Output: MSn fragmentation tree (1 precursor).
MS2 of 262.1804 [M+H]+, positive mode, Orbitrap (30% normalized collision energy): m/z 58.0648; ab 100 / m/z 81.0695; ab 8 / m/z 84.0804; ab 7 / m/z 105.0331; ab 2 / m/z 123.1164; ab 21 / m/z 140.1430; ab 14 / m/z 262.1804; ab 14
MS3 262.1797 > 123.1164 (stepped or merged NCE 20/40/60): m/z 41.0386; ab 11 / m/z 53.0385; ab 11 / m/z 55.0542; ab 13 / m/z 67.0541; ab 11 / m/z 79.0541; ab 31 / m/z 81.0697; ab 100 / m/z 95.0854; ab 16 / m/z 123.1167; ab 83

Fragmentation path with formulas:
C16H24NO2+ -(C7H9NO2)-> C9H15+
1. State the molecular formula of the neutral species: C16H23NO2
2. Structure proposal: CC1(C)CC(OC(=O)c2ccccc2)CC(C)(C)N1
